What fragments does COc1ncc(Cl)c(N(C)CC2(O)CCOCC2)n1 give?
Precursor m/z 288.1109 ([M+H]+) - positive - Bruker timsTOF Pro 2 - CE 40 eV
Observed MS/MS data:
{"mzs": [87.045,90.011,117.022,128.985,131.037,142.017,143.001,161.012,172.028,174.043,288.111],
 "intensities": [3,4,18,3,3,7,14,5,8,100,7],
 "ion": ["C4H7O2+","","C4H6ClN2+","C4H2ClN2O+","","C5H5ClN3+","C5H4ClN2O+","","C6H7ClN3O+","C6H9ClN3O+","C12H19ClN3O3+"]}
